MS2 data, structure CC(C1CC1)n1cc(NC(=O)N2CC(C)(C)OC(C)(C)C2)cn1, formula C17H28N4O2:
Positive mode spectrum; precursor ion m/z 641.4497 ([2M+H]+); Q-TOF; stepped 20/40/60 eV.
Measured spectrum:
126.128/23 (C8H16N+)
144.139/4 (C8H18NO+)
178.098/4 (C9H12N3O+)
235.156/24 (C12H19N4O+)
253.166/66 (C12H21N4O2+)
303.219/7 (C17H27N4O+)
321.229/100 (C17H29N4O2+)
CCS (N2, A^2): 269.9
